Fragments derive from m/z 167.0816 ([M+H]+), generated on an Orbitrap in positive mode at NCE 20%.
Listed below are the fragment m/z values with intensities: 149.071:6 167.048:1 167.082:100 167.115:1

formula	C8H10N2O2
fragments	149.071 C8H9N2O+
smiles	O=C(O)c1ncn2c1CCCC2
